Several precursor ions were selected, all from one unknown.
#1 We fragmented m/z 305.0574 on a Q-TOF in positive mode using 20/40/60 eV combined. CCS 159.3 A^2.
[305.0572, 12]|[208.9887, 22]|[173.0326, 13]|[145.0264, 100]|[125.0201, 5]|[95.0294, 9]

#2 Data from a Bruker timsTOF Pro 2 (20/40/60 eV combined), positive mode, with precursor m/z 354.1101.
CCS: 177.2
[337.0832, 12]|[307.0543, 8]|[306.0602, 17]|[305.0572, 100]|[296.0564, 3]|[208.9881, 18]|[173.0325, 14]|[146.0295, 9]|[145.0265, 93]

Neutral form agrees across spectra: 336.0763 from 305.0574 as [M+H-CH3OH]+, 336.0763 from 354.1101 as [M+NH4]+.
{"formula": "C13H15F3N2O3S", "fragments": "from the [M+H-CH3OH]+ precursor, 208.9887 C7H4F3O2S+, 145.0264 C7H4F3+, 125.0201 C7H3F2+", "smiles": "COCCN(CCC#N)S(=O)(=O)c1ccc(C(F)(F)F)cc1"}
